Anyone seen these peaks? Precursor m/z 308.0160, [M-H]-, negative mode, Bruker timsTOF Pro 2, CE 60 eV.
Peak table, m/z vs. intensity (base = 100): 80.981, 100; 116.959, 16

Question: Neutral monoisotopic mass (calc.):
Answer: 309.0226
Question: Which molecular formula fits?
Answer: C14H12ClNO3S
Question: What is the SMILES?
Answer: s1c(Cl)ccc1C(=O)Nc1cc(C)c(C)c(C(=O)O)c1
